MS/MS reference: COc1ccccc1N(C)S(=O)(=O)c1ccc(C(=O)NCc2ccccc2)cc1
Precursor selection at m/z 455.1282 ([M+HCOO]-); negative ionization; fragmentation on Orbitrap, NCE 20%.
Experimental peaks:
44.9976(308) 288.0692(73)(C15H14NO3S-) 409.1228(1000)(C22H21N2O4S-)
